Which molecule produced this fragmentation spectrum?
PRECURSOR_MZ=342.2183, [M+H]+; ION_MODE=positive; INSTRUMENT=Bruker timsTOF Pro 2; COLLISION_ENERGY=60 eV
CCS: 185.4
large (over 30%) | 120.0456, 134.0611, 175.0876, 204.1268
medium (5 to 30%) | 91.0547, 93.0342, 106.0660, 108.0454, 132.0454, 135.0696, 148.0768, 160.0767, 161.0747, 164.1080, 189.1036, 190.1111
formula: C20H27N3O2
smiles: CCOc1ccccc1N1CCN(Cc2noc3c2CCCC3)CC1
